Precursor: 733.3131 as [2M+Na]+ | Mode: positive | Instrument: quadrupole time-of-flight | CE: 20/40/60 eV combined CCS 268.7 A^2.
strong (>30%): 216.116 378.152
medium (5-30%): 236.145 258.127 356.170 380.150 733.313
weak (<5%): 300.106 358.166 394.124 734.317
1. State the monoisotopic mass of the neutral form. 355.1617
2. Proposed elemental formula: C18H26FNO3S
3. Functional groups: amide; sulfone; benzene ring; piperidine; aryl fluoride
4. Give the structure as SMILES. CC(C)(C)S(=O)(=O)CC(=O)N1CCC(Cc2cccc(F)c2)CC1
